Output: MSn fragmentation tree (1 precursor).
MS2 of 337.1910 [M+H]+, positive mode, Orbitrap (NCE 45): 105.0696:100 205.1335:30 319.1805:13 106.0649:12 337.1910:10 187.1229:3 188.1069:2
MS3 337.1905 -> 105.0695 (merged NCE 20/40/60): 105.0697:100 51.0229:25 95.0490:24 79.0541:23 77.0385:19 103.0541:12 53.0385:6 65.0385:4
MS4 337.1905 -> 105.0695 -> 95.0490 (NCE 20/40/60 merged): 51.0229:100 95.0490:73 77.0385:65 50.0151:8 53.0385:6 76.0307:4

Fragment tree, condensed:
C21H25N2O2+ -(C13H16N2O2)-> C8H9+
1. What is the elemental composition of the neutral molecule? C21H24N2O2
2. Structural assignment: Cc1cccc(CC(=O)Nc2ccc(C)c(N3CCCCC3=O)c2)c1
